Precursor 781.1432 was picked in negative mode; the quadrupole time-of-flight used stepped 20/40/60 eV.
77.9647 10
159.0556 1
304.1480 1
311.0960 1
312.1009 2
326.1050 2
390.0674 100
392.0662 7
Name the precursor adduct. [2M-H]-. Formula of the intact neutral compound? C18H18ClN3O3S. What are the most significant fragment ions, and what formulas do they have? 77.9647 NO2S-. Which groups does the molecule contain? amide; aniline nitrogen; sulfonamide; benzene ring; aryl chloride. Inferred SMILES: NS(=O)(=O)N1CCc2ccc(NC(=O)C3CC3c3cccc(Cl)c3)cc21.
